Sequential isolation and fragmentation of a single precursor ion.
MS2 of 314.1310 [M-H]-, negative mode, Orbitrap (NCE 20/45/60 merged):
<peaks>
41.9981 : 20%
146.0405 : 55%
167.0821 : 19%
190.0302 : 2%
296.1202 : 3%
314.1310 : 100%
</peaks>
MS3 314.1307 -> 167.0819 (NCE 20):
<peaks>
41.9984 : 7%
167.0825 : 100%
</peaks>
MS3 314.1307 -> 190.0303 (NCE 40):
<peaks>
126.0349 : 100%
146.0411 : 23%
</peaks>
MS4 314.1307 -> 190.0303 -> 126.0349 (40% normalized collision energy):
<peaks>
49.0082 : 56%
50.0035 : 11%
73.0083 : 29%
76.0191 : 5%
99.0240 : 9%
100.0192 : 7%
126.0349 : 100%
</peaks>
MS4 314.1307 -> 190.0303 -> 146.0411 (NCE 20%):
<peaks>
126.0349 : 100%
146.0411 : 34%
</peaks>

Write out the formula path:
C17H17FN3O2- -(C9H6FN)-> C8H11N2O2-
1. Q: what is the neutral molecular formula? C17H18FN3O2
2. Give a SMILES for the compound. NC(=O)C1(NC(=O)c2cnc3ccc(F)cc3c2)CCCCC1
